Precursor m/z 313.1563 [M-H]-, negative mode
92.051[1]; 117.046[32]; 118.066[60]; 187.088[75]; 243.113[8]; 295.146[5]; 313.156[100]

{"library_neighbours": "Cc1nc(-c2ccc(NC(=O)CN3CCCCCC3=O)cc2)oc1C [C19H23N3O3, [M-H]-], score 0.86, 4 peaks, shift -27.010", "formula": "C18H22N2O3", "groups": "amide, alcohol, benzene ring", "smiles": "Cc1nc(-c2ccc(NC(=O)C3CCC(O)CC3)cc2)oc1C", "instrument": "Bruker timsTOF Pro 2", "collision_energy": "20/40/60 eV combined", "ccs": "189.5"}
